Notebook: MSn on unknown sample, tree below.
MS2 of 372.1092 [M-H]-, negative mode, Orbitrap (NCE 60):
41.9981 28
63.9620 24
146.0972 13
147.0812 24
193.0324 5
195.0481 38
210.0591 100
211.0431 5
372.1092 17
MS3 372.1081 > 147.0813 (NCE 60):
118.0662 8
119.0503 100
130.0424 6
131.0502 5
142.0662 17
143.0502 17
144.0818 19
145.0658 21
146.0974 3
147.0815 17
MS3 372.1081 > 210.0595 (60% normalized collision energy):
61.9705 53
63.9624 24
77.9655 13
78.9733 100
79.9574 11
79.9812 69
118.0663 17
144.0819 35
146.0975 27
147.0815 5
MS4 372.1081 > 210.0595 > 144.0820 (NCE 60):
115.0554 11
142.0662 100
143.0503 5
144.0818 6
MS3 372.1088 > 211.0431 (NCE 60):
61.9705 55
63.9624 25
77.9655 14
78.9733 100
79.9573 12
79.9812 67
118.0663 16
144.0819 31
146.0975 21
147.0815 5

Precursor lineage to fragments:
C17H20F2NO4S- -(C7H8F2O2)-> C10H12NO2S-
Q: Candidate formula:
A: C17H21F2NO4S
Q: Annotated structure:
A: O=C(NS(=O)(=O)c1ccc2c(c1)CCCC2)C(F)(F)C1CCOCC1
